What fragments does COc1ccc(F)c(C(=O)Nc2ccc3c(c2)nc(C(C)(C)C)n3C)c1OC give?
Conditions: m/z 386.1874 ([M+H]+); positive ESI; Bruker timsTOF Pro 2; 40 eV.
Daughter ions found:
strong (>30%): 204.150 370.158 [C20H21FN3O3+] 386.189 [C21H25FN3O3+]
medium (5-30%): 189.137 203.143 328.147 [C18H19FN3O2+] 342.163 [C19H21FN3O2+] 350.152 [C20H20N3O3+] 356.142 [C19H19FN3O3+]
weak (<5%): 183.047 [C9H8FO3+] 188.129 230.130 341.155 343.134
Ion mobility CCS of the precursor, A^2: 202.1
